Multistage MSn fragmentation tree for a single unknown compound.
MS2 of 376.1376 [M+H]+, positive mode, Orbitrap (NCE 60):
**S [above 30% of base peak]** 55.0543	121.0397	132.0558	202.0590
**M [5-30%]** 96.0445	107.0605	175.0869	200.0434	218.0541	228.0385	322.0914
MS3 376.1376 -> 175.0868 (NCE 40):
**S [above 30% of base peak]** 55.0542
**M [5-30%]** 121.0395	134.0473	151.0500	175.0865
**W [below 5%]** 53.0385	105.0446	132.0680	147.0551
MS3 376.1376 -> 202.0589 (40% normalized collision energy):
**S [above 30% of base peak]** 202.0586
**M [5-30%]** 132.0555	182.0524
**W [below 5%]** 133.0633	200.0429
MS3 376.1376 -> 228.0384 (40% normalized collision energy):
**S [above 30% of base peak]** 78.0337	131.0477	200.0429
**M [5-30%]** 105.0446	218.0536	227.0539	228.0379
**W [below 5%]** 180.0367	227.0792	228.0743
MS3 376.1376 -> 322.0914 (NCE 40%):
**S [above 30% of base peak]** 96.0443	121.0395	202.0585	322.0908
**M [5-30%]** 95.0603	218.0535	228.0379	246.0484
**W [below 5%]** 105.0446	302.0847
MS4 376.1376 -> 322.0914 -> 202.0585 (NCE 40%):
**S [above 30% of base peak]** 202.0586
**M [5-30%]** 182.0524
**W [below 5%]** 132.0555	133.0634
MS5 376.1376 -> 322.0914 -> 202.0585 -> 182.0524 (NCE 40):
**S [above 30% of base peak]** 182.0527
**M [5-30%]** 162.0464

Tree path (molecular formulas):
C18H17F3N5O+ -(C8H6F3N3)-> C10H11N2O+
C18H17F3N5O+ -(C10H10N2O)-> C8H7F3N3+
C18H17F3N5O+ -(C9H12N2)-> C9H5F3N3O+
C18H17F3N5O+ -(C4H6)-> C14H11F3N5O+ -(C6H4N2O)-> C8H7F3N3+ -(FH)-> C8H6F2N3+
Q: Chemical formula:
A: C18H16F3N5O
Q: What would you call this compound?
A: N-(cyclopropylmethyl)-1-methyl-N-(pyridin-3-yl)-2-(trifluoromethyl)-1H-imidazo[4,5-c]pyridine-7-carboxamide
Q: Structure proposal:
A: Cn1c(C(F)(F)F)nc2cncc(C(=O)N(CC3CC3)c3cccnc3)c21
